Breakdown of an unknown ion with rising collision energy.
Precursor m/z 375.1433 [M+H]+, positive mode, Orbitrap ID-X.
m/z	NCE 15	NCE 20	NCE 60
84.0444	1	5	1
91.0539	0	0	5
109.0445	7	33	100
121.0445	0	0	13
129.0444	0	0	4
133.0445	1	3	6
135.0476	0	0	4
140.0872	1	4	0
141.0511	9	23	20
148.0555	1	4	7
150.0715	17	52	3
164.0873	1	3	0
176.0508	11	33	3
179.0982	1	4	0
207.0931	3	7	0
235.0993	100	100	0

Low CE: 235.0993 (C11H12FN4O+) most intense. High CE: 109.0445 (C7H6F+) most intense.
- What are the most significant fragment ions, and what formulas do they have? 235.0993 C11H12FN4O+; 176.0508 C10H7FNO+; 150.0715 C9H9FN+; 141.0511 C8H7F2+; 121.0445 C8H6F+; 109.0445 C7H6F+
- Formula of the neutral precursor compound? C19H17F3N4O
- Connectivity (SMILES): CC(c1ccc(F)c(F)c1)N(C)C(=O)c1cn(Cc2cccc(F)c2)nn1
